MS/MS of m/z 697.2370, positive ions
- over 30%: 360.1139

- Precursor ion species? [2M+Na]+
- Which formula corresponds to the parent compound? C16H17F2N3O3
- Instrument: Bruker timsTOF Pro 2
- CE: 20 eV
- CCS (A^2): 260.8
